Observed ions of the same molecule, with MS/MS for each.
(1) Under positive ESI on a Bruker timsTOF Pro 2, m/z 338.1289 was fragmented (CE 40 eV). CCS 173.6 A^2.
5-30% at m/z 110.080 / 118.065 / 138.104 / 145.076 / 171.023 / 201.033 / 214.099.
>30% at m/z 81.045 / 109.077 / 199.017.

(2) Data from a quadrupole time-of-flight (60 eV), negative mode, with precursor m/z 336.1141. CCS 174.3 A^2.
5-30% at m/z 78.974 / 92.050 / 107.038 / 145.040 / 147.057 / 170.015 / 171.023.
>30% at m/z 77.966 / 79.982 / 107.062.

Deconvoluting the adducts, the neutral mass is 337.1216 from 338.1289 as [M+H]+; 337.1214 from 336.1141 as [M-H]-.
Question: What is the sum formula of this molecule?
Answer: C14H19N5O3S
Question: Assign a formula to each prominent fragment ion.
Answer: from the [M-H]- precursor, 171.023 C6H7N2O2S-; 147.057 C8H7N2O-; 107.062 C6H7N2-; 79.982 H2NO2S-; 77.966 NO2S-
Question: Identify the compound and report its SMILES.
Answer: CCn1cc(CN(C)C(=O)c2cc(S(N)(=O)=O)cnc2C)cn1
Question: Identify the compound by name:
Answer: N-[(1-ethyl-1H-pyrazol-4-yl)methyl]-N,2-dimethyl-5-sulfamoylpyridine-3-carboxamide
